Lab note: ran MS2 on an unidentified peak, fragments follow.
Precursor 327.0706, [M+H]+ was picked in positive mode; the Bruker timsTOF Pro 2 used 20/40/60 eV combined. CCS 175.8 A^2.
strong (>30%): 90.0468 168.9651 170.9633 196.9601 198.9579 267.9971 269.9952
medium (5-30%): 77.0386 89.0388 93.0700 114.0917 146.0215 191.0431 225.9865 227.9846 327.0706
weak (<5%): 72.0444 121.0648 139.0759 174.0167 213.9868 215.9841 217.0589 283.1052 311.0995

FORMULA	C14H19BrN2O2
SMILES	CCCNC(=O)CCNC(=O)c1cc(C)cc(Br)c1
NAME	3-[(3-bromo-5-methylphenyl)formamido]-N-propylpropanamide
